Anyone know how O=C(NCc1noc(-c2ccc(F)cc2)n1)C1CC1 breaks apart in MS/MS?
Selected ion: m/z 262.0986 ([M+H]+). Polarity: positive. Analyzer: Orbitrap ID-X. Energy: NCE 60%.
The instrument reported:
41.0384: 25% / 69.0331: 100% / 113.0393: 3% / 123.0237: 9% / 123.0348: 3%
